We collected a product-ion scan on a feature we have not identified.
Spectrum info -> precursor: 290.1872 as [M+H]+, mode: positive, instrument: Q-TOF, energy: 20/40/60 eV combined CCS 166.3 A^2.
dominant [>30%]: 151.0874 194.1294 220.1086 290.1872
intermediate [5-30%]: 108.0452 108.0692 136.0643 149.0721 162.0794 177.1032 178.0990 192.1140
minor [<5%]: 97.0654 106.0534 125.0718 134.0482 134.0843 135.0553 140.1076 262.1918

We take [M+H]+, so the intact neutral weighs 290.1872 - 1.0073 = 289.1799 Da.
Exam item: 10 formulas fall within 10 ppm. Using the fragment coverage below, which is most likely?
C9H23N9S +0.7 ppm, 49%
C16H23N3O2 +3.1 ppm, 100%
C11H24ClN7 +6.1 ppm, 63%
C9H20FN9O +8.4 ppm, 94%
The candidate C16H23N3O2 wins on explained fragment intensity; error +3.1 ppm, RDBE 7.
Fragments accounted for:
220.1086 C11H14N3O2+, loss of C5H10
194.1294 C10H16N3O+, loss of C6H8O
177.1032 C10H13N2O+, loss of C6H11NO
151.0874 C8H11N2O+, loss of C8H13NO
136.0643 C7H8N2O+, loss of C9H16NO
Final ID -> COc1ccc(N2CCN(C(=O)C(C)C3CC3)CC2)nc1 | C16H23N3O2
